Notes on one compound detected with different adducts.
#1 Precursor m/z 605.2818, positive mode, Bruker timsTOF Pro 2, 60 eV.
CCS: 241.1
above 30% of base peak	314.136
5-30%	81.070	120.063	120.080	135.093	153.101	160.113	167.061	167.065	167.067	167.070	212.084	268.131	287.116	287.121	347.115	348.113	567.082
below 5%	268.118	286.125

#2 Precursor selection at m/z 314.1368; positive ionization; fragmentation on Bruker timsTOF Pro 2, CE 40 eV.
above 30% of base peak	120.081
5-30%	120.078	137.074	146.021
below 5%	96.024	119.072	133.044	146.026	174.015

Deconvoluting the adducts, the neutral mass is 291.1463 from 605.2818 as [2M+Na]+; 291.1476 from 314.1368 as [M+Na]+.
Neutral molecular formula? C16H21NO4. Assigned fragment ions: from the [M+Na]+ precursor, 174.015 C7H5NNaO3+, 146.021 C6H5NNaO2+, 120.081 C8H10N+, 120.078 C6H11NNa+. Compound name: 2-{[1-(methoxymethyl)cyclobutyl]formamido}-3-phenylpropanoic acid. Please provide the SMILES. COCC1(C(=O)NC(Cc2ccccc2)C(=O)O)CCC1.
